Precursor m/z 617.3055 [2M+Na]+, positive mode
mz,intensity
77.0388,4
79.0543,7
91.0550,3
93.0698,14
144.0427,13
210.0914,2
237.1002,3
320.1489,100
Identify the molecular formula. C16H19N5O. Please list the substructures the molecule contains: amide; benzene ring. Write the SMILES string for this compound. C=CCn1nnc(C2(NC(=O)c3ccccc3)CCCC2)n1. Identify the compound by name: N-{1-[2-(prop-2-en-1-yl)-2H-1,2,3,4-tetrazol-5-yl]cyclopentyl}benzamide. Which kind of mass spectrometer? Bruker timsTOF Pro 2. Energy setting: 60 eV. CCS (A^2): 253.6.
